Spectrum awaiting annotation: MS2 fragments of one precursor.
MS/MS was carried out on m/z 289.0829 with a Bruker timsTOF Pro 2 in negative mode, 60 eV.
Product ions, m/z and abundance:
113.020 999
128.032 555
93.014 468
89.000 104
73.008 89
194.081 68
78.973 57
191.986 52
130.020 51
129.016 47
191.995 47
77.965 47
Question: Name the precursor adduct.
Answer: [M-H]-
Question: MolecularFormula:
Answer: C12H16F2N2O2S
Question: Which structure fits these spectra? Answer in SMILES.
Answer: N(C1CCCNC1C)S(=O)(=O)c1ccc(F)c(F)c1
